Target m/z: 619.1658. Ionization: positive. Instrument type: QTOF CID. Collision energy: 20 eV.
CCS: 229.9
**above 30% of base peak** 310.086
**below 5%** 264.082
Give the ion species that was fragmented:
[2M+H]+
Composition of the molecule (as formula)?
C13H15N3O4S
Hydrogen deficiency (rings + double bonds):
8
